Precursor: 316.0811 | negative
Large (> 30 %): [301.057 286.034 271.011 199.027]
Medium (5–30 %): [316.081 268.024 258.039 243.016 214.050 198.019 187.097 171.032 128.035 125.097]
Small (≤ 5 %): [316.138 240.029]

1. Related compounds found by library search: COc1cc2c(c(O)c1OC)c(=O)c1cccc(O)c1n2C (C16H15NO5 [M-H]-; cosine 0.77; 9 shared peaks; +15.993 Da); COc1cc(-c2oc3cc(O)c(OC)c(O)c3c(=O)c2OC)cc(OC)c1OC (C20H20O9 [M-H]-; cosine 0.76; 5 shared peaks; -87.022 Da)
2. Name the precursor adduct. [M-H]-
3. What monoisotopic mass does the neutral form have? 317.0899
4. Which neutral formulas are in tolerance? C10H24NO4PS2 (-0.2 ppm), C10H20ClNO8 (+2.0 ppm), C10H16FN7S2 (-2.8 ppm), C12H11N7O4 (+3.5 ppm), C16H15NO6 (-4.9 ppm); 27 CHNOPSFCl formulas within 5 ppm
5. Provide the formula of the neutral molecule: C16H15NO6
6. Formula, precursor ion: C16H14NO6-
7. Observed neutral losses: CH3 (a methyl radical) to 301.057
8. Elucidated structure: COc1c(O)ccc2c(=O)c3c(O)cc(O)c(OC)c3n(C)c12
9. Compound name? buxifoliadine-H
10. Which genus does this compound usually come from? Atalantia
11. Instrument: Orbitrap ID-X, MSn scans merged into one pseudo-MS2
12. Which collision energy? merged NCE 20/30/40/60
